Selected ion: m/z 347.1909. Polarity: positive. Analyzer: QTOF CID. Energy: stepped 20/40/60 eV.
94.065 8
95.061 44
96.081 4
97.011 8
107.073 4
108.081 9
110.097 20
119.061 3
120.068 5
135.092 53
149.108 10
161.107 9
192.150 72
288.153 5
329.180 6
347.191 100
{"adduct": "[M+H]+", "candidate_formulas": "C18H26N4OS (+2.6 ppm), C15H24F2N4O3 (+5.7 ppm), C20H27ClN2O (+7.0 ppm), C10H25ClF2N8O (+8.2 ppm), C17H25F3N2O2 (-9.2 ppm); 38 CHNOPSFCl formulas within 10 ppm", "formula": "C18H26N4OS", "precursor_ion": "C18H27N4OS+", "fragments": "192.150 C11H18N3+, 161.107 C10H13N2+, 149.108 C9H13N2+, 135.092 C8H11N2+, 110.097 C7H12N+, 108.081 C7H10N+, 97.011 C5H5S+, 95.061 C5H7N2+", "rdbe": "8", "groups": "amide; tertiary amine; piperidine; thiophene; pyrazole", "smiles": "CN(CC1CCCN(C)C1c1cnn(C)c1)C(=O)Cc1cccs1"}
